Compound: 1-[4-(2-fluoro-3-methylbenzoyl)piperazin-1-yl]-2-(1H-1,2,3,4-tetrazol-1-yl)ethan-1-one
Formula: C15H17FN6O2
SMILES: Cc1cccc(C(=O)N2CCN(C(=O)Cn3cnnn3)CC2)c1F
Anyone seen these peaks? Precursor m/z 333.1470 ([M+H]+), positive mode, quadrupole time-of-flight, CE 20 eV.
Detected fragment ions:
strong (>30%): 137.041 [C8H6FO+]
medium (5-30%): 221.109 [C12H14FN2O+] 235.125 [C13H16FN2O+] 248.121 277.147 305.141
weak (<5%): 215.086
CCS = 171.3
